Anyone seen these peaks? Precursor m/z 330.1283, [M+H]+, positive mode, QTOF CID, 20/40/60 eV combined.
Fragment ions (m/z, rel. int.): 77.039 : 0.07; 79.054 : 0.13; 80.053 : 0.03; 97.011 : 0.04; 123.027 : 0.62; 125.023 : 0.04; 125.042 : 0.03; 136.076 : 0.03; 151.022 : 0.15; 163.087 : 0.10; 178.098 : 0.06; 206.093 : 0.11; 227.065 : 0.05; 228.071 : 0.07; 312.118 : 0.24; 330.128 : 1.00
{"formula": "C17H19N3O2S", "smiles": "O=C(Nc1ccc(N2CCOCC2)cn1)c1sccc1C1CC1"}
